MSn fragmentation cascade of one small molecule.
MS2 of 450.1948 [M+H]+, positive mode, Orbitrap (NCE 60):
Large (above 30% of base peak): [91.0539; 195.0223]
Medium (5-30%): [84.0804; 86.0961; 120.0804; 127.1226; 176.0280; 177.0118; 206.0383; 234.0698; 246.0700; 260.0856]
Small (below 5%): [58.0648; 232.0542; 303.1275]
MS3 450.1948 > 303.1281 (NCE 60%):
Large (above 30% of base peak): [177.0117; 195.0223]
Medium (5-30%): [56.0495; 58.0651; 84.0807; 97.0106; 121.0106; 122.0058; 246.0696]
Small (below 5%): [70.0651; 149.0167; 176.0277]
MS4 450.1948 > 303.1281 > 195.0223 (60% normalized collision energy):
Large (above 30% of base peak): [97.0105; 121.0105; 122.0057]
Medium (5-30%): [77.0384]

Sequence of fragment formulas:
C24H28N5O2S+ -(C9H9NO)-> C15H19N4OS+
FORMULA: C24H27N5O2S
NAME: 1-BENZYL-3-{4-[3-(THIOPHEN-2-YL)-1H-PYRAZOLE-5-CARBONYL]-1,4-DIAZEPAN-1-YL}PYRROLIDIN-2-ONE
SMILES: O=C(c1cc(-c2cccs2)[nH]n1)N1CCCN(C2CCN(Cc3ccccc3)C2=O)CC1
